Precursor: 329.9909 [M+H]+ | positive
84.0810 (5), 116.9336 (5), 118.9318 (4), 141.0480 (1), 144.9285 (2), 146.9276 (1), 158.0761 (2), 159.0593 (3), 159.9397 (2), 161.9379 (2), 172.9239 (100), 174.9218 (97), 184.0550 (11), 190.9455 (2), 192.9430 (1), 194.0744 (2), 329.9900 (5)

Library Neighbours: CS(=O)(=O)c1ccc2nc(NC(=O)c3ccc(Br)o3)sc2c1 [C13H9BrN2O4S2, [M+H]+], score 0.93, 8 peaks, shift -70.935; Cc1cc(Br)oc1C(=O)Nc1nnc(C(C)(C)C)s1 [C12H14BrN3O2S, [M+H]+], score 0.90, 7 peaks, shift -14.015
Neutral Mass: 328.9834
Formula: C11H12BrN3O2S
Fragments: 184.0550 C7H10N3OS+, 172.9239 C5H2BrO2+, 116.9336 C3H2Br+
Rdbe: 7
Smiles: c1(C(=O)Nc2nnc(CCCC)s2)ccc(Br)o1
Name: 5-bromo-N-(5-butyl-1,3,4-thiadiazol-2-yl)furan-2-carboxamide
Instrument: Bruker timsTOF Pro 2
Collision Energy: 40 eV
Ccs: 167.2
